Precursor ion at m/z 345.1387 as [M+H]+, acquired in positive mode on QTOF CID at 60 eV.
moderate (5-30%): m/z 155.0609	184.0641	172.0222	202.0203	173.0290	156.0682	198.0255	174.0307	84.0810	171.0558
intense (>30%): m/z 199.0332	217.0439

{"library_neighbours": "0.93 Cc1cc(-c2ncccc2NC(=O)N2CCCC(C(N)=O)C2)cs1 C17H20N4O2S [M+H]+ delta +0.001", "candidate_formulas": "C11H26Cl2N6S (-0.7 ppm), C9H22ClFN8OS (+1.3 ppm), C17H20N4O2S (+2.1 ppm), C9H25ClN8S2 (-5.2 ppm), C14H24N4O2S2 (-7.7 ppm); 74 CHNOPSFCl formulas within 10 ppm", "formula": "C17H20N4O2S", "fragments": "217.0439 C11H9N2OS+, 202.0203 C10H6N2OS+, 199.0332 C11H7N2S+, 198.0255 C11H6N2S+, 184.0641 C11H8N2O+, 174.0307 C8H4N3O2+, 173.0290 C10H7NS+, 172.0222 C10H6NS+", "diagnostic_ions": "84.0810 = tetrahydropyridinium (piperidine type)", "groups": "lactam; urea; pyridine; thiophene", "smiles": "Cc1cc(-c2ncccc2NC(=O)NC2C(=O)NCCC2C)cs1"}
